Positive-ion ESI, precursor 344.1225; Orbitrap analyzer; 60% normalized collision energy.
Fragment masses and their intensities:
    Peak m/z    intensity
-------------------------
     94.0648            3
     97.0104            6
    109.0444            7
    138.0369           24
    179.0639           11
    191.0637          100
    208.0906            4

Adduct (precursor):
[M+H]+
Computed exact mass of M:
343.1155
Identify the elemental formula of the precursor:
C18H19FN3OS+
What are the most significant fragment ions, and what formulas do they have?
208.0906 C10H14N3S+, 191.0637 C10H11N2S+, 179.0639 C9H11N2S+, 109.0444 C7H6F+, 94.0648 C6H8N+
Structurally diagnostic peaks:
109.0444 = fluorobenzyl
Identify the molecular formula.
C18H18FN3OS
How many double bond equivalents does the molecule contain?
11
Deduced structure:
Cn1cc(-c2cccs2)nc1CCNC(=O)Cc1ccc(F)cc1
